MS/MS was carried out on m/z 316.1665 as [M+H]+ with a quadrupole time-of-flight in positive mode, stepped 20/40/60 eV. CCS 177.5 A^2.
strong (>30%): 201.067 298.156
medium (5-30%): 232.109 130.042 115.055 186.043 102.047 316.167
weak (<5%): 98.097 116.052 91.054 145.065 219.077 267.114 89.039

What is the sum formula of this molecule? C17H21N3O3. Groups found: amide; alcohol; methoxy; benzene ring; pyrazole. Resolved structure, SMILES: n1[nH]c(C(=O)N(C)CC2(CO)CC2)cc1-c1ccccc1OC. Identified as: N-{[1-(hydroxymethyl)cyclopropyl]methyl}-3-(2-methoxyphenyl)-N-methyl-1H-pyrazole-5-carboxamide.
